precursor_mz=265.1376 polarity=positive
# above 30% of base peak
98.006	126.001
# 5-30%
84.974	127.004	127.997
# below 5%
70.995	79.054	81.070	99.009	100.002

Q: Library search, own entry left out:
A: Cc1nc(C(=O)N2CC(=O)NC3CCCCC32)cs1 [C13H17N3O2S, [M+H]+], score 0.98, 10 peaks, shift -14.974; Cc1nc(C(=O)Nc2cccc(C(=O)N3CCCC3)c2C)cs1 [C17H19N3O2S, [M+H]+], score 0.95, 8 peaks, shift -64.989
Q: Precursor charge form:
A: [M+H]+
Q: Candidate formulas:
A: C14H20N2OS (+2.6 ppm), C9H15F3N6 (-2.7 ppm), C11H18F6 (-3.6 ppm), C11H18F2N2O3 (+6.7 ppm), C7H17FN8S (+8.4 ppm); 16 CHNOPSFCl formulas within 10 ppm
Q: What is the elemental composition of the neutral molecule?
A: C14H20N2OS
Q: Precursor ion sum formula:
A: C14H21N2OS+
Q: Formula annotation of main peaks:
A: 126.001 C5H4NOS+; 98.006 C4H4NS+
Q: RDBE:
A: 6
Q: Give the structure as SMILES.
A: Cc1nc(C(=O)N2CCC3(CCCCC3)C2)cs1
Q: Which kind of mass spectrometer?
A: Bruker timsTOF Pro 2
Q: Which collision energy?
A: 60 eV
Q: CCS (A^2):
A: 161.1
